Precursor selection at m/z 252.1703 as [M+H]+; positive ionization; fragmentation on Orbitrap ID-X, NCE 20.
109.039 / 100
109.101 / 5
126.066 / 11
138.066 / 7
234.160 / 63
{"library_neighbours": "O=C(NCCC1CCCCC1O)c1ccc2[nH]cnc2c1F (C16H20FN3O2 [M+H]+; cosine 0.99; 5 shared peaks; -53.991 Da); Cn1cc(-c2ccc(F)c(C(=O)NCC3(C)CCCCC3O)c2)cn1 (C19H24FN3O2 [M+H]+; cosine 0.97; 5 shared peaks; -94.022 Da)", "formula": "C13H21N3O2", "groups": "amide, alcohol, pyrazole", "smiles": "Cn1cc(C(=O)NCC2(O)CCCCCC2)cn1", "name": "N-[(1-hydroxycycloheptyl)methyl]-1-methyl-1H-pyrazole-4-carboxamide"}
